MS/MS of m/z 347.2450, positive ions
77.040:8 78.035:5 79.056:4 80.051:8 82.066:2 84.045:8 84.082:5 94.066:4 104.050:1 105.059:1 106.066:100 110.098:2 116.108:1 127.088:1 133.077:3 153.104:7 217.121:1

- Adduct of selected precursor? [M+H]+
- Monoisotopic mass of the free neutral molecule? 346.2369
- Molecular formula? C19H30N4O2
- What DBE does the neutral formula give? 7
- Annotated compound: 2,5-dimethyl-N-{1-[1-(pyridin-4-yl)ethyl]piperidin-4-yl}morpholine-4-carboxamide
- Best-matching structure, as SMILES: CC1CN(C(=O)NC2CCN(C(C)c3ccncc3)CC2)C(C)CO1
- Instrument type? Bruker timsTOF Pro 2
- Energy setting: 60 eV
- CCS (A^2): 187.6
